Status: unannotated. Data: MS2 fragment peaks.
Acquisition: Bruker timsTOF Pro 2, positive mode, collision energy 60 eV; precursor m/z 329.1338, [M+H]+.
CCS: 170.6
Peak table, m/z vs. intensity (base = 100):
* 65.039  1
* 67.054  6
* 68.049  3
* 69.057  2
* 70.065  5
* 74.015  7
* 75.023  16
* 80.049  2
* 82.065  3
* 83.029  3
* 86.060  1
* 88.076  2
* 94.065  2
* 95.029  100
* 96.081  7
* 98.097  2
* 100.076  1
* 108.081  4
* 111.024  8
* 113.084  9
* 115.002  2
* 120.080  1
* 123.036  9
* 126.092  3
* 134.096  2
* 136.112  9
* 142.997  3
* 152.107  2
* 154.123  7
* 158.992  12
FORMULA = C15H21FN2O3S
GROUPS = alcohol, tertiary amine, sulfonamide, benzene ring, pyrrolidine, aryl fluoride
SMILES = O=S(=O)(NC1CCCC1N1CCC(O)C1)c1ccccc1F
NAME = 2-fluoro-N-[(1R,2S)-2-(3-hydroxypyrrolidin-1-yl)cyclopentyl]benzene-1-sulfonamide
